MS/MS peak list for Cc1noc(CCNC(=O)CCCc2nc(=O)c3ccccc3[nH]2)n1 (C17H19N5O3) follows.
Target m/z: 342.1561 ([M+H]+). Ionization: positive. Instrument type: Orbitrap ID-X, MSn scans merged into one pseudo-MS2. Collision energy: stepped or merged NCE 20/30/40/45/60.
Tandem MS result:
mz[55.0178]=21  mz[68.0494]=7  mz[92.0494]=7  mz[111.0550]=4  mz[115.0541]=5  mz[120.0443]=6  mz[161.0320]=5  mz[187.0865]=100  mz[215.0816]=57  mz[342.1551]=36
